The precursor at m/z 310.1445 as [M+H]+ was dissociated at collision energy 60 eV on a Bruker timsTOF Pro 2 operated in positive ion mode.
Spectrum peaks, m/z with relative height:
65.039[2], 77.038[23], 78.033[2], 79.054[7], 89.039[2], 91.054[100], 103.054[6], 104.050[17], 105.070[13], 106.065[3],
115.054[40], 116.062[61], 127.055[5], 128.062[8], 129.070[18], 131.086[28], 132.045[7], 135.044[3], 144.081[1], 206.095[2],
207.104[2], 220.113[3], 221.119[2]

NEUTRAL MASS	309.1365
PRECURSOR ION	C19H20NO3+
FRAGMENTS	131.086 C10H11+, 129.070 C10H9+, 116.062 C9H8+, 115.054 C9H7+, 105.070 C8H9+, 104.050 C7H6N+, 91.054 C7H7+, 77.038 C6H5+
DIAGNOSTIC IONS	77.038 = phenyl
FORMULA	C19H19NO3
RDBE	11
GROUPS	carboxylic acid, amide, benzene ring
SMILES	c1(NC(=O)C2(c3cccc(C)c3)CC2)ccc(C)c(C(=O)O)c1
NAME	2-methyl-5-[1-(3-methylphenyl)cyclopropaneamido]benzoic acid
